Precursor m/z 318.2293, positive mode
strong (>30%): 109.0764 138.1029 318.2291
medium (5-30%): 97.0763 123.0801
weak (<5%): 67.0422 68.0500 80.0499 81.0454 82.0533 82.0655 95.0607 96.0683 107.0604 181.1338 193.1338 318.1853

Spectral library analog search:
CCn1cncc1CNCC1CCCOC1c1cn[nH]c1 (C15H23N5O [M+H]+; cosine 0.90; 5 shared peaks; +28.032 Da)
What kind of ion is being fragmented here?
[M+H]+
Which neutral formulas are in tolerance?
C17H27N5O (+1.5 ppm), C15H32N3O2P (-3.8 ppm), C16H31NO5 (+5.7 ppm), C14H31N5OS (-9.2 ppm); 9 CHNOPSFCl formulas within 10 ppm
Give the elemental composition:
C17H27N5O
SMILES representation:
n1cn(C)cc1CCNCC1CCCOC1c1ccnn1CC
Instrument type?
Bruker timsTOF Pro 2
Energy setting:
20/40/60 eV combined
CCS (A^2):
176.6
